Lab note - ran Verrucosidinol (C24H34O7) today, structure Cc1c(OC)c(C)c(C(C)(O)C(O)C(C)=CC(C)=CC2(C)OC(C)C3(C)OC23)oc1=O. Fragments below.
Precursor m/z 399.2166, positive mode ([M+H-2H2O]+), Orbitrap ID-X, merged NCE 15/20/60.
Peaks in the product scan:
399.218 34
381.208 13
357.207 19
231.029 12
203.143 93
197.081 100
189.127 26
155.070 46
140.047 20
109.064 13
97.064 31
43.018 16
